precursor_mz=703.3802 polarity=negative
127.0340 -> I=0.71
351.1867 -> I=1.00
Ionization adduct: [2M-H]-. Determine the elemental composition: C17H28N4O2S. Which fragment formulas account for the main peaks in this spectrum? 127.0340 C5H7N2S-. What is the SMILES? c1(C)sc(NC(=O)NC2(C(=O)N(CC)CC)CCCCC2)nc1C. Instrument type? Bruker timsTOF Pro 2. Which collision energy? 20/40/60 eV combined. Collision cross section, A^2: 261.7.
